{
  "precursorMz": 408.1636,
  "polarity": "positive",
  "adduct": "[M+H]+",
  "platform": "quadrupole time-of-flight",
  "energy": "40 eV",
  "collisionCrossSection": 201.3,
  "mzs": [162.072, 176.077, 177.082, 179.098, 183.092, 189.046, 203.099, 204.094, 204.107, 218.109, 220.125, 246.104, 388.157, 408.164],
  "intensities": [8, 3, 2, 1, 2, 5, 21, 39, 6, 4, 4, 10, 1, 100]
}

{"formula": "C22H19F2N5O", "fragments": "246.104 C13H13FN3O+; 220.125 C12H15FN3+; 189.046 C10H6FN2O+", "groups": "amide; benzene ring; imidazole; pyrazole; aryl fluoride", "smiles": "N(C(=O)c1c[nH]nc1-c1ccccc1F)C(C)c1ccc(-n2ccnc2C)c(F)c1"}
